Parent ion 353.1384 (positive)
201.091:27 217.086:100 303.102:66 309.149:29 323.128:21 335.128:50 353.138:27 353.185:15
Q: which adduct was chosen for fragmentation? [M+H-H2O]+
Neutral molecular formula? C21H22O6
What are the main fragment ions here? 335.128 C21H19O4+; 303.102 C20H15O3+; 217.086 C13H13O3+
MS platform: Orbitrap ID-X
Energy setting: NCE 20%
